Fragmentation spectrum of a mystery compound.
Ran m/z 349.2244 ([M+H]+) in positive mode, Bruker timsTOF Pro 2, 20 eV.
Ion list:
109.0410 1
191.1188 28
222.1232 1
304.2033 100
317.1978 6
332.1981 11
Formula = C18H28N4O3
Smiles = COCC1(C(N)=O)CCCN1C(=O)c1cc(C)n(C2CCCCC2)n1
